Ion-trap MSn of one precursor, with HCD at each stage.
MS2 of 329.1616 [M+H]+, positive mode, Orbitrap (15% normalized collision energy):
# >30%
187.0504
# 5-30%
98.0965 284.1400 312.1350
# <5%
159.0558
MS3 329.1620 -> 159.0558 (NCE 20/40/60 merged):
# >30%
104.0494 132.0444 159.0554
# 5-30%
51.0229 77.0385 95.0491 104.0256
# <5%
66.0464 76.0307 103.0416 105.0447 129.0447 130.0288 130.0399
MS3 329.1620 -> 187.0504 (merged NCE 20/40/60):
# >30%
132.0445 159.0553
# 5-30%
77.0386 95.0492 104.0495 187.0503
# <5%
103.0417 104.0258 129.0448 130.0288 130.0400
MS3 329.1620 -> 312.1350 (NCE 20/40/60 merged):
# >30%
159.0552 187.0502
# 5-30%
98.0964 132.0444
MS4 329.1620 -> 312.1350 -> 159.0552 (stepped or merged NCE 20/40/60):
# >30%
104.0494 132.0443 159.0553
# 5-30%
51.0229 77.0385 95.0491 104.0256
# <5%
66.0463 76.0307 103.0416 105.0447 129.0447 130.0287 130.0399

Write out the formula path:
C17H21N4O3+ -(C8H14N2O2)-> C9H7N2O+
C17H21N4O3+ -(C7H14N2O)-> C10H7N2O2+
C17H21N4O3+ -(H3N)-> C17H18N3O3+ -(C8H11NO2)-> C9H7N2O+
What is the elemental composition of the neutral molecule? C17H20N4O3
Enter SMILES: NC(=O)C1(NC(=O)Cn2ncc3ccccc3c2=O)CCCCC1
Exam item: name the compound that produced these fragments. 1-[2-(1-oxo-1,2-dihydrophthalazin-2-yl)acetamido]cyclohexane-1-carboxamide
